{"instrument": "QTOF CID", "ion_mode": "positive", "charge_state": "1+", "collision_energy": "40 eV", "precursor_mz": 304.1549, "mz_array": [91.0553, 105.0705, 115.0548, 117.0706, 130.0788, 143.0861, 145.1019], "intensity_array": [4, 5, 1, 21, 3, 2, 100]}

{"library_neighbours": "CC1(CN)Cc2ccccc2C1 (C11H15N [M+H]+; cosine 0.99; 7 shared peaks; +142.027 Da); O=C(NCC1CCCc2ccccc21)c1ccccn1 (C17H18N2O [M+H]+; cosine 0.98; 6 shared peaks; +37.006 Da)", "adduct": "[M+H]+", "candidate_formulas": "C9H23ClFN5O3 (+0.9 ppm), C17H21NO4 (+1.9 ppm), C11H22N5O3P (+5.3 ppm), C12H21F4NO3 (+6.2 ppm); 23 CHNOPSFCl formulas within 10 ppm", "formula": "C17H21NO4", "smiles": "CC1(C(=O)N2CCOC(C(=O)O)C2)CCCc2ccccc21"}
